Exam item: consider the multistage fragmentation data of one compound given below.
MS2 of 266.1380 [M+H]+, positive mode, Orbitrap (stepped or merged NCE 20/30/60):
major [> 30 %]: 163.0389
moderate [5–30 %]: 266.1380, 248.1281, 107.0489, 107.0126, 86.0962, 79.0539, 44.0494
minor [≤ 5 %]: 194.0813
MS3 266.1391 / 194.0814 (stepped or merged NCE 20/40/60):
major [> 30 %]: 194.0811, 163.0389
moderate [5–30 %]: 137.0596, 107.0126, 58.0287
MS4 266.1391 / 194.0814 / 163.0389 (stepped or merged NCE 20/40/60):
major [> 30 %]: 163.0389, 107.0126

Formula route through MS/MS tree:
C14H20NO4+, minus C4H8O gives C10H12NO3+, minus CH5N gives C9H7O3+
{"formula": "C14H19NO4", "smiles": "CC(O)CCN(C)C(=O)c1cccc2c1OCCO2"}
